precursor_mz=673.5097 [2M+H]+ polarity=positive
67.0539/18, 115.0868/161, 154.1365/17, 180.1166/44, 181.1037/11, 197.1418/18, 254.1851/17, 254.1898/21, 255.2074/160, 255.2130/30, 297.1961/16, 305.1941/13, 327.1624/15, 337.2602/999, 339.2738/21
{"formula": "C18H32N4O2", "smiles": "C(C(C)CNC(=O)NC(C)(CO)C1CCCCC1)n1ccnc1C", "name": "1-(2-cyclohexyl-1-hydroxypropan-2-yl)-3-[2-methyl-3-(2-methyl-1H-imidazol-1-yl)propyl]urea", "instrument": "Bruker timsTOF Pro 2", "collision_energy": "stepped 20/40/60 eV", "ccs": "261.9"}
